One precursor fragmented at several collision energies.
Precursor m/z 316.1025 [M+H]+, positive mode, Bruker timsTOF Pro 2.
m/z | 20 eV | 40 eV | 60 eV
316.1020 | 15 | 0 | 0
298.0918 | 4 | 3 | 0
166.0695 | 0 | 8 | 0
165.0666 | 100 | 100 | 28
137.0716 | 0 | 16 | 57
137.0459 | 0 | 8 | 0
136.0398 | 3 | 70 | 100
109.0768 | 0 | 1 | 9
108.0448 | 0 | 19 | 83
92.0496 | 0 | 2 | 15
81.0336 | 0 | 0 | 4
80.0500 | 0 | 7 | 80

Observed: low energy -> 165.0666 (C8H9N2O2+) base peak; high energy -> 136.0398 (C7H6NO2+) base peak.
Fragment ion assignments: 165.0666 C8H9N2O2+; 136.0398 C7H6NO2+; 108.0448 C6H6NO+. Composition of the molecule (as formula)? C12H12F3N5O2. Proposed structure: Cc1nn(C)c(=O)c(C(=O)Nc2cc(C(F)(F)F)n[nH]2)c1C. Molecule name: 2,5,6-trimethyl-3-oxo-N-[3-(trifluoromethyl)-1H-pyrazol-5-yl]-2,3-dihydropyridazine-4-carboxamide.
